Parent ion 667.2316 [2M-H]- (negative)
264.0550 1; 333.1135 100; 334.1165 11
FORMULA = C16H19ClN4O2
GROUPS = phenol; methoxy; tertiary amine; benzene ring; piperazine; pyrimidine; aryl chloride
SMILES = COc1ccnc(N2CCN(Cc3cc(O)cc(Cl)c3)CC2)n1
INSTRUMENT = Bruker timsTOF Pro 2
COLLISION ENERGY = 20/40/60 eV combined
CCS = 243.0
